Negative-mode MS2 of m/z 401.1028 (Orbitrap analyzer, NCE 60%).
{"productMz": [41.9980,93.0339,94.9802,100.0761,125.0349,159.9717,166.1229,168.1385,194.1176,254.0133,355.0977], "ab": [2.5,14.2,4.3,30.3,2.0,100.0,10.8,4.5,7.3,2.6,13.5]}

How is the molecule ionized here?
[M+HCOO]-
Identify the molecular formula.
C17H22Cl2N2O2
Can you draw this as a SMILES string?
c1(Cl)ccc(NC(=O)C2CCN(C(=O)C(C)(C)C)CC2)cc1Cl
Name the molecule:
N-(3,4-dichlorophenyl)-1-(2,2-dimethylpropanoyl)piperidine-4-carboxamide
